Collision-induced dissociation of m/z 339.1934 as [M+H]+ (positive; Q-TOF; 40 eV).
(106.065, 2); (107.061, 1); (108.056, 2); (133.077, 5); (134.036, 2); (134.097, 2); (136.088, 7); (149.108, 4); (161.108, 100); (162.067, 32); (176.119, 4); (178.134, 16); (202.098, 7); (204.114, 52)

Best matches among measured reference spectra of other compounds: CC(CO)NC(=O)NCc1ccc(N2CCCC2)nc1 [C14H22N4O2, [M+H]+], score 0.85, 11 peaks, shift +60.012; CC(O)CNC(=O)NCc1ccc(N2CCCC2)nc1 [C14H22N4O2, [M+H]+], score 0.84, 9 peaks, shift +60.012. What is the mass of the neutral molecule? 338.1855. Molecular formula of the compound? C18H22N6O. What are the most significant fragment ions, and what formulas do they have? 204.114 C11H14N3O+, 162.067 C8H8N3O+, 161.108 C10H13N2+. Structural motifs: urea, pyridine, pyrrolidine, pyrimidine. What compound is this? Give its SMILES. O=C(NCc1ccc(N2CCCC2)nc1)Nc1cnc(C2CC2)nc1.
